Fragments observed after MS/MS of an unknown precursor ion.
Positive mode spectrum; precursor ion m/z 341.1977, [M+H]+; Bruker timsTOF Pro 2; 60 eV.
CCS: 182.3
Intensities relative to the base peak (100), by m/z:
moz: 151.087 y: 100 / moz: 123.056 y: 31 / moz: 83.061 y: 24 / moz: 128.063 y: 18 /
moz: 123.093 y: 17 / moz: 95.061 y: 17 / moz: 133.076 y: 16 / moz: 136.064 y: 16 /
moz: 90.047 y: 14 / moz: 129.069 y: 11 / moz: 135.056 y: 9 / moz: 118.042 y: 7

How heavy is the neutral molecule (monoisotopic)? 340.1899. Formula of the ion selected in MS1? C19H25N4O2+. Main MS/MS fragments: 151.087 C8H11N2O+, 136.064 C7H8N2O+, 135.056 C7H7N2O+, 133.076 C8H9N2+, 123.093 C7H11N2+, 123.056 C6H7N2O+, 90.047 C7H6+, 83.061 C4H7N2+. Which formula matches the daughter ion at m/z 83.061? C4H7N2+. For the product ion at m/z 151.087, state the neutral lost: C11H14N2O. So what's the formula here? C19H24N4O2. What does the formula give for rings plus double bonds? 10. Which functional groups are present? amide, benzene ring, pyrazole. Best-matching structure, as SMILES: Cc1n[nH]c(C(C)C)c1C(=O)NCc1ccc(C(=O)NC2CC2)cc1.
